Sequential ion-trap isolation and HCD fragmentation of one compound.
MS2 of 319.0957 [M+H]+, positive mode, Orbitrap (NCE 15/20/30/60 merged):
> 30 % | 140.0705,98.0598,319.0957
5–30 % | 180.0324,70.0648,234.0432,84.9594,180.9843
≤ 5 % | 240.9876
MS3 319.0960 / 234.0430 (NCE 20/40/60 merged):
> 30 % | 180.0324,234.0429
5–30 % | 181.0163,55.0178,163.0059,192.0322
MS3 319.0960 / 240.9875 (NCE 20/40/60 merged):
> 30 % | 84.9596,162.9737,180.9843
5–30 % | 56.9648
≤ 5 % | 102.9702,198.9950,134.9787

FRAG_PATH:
C15H16ClN4O2+, minus C4H7NO gives C11H9ClN3O+
Neutral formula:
C15H15ClN4O2
Structure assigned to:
N-(6-chloro-1,8-naphthyridin-2-yl)-3-(2-oxopyrrolidin-1-yl)propanamide
Molecular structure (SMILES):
O=C(CCN1CCCC1=O)Nc1ccc2cc(Cl)cnc2n1
